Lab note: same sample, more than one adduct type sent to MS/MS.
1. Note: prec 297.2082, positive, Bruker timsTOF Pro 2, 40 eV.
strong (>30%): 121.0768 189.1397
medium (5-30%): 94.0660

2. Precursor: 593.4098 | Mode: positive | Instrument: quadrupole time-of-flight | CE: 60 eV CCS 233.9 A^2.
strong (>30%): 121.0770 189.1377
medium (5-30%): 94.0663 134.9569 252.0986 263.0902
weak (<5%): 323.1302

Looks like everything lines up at 296.2009 from 297.2082 as [M+H]+; 296.2013 from 593.4098 as [2M+H]+ neutral.
Q: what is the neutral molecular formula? C18H24N4. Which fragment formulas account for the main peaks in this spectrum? from the [2M+H]+ precursor, 189.1377 C12H17N2+, 121.0770 C7H9N2+, 94.0663 C6H8N+. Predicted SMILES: c1cncc(CNC2CCCc3cn(C4CCCC4)nc32)c1.
